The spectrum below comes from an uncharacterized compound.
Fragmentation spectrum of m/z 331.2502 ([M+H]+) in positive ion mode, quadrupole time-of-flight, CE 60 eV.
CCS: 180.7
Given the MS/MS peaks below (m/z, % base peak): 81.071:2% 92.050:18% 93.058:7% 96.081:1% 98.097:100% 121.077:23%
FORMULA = C19H30N4O
GROUPS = amide; secondary amine; tertiary amine; pyridine
SMILES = O=C(CN(Cc1ccccn1)C1CCCNCC1)NCC1CCC1
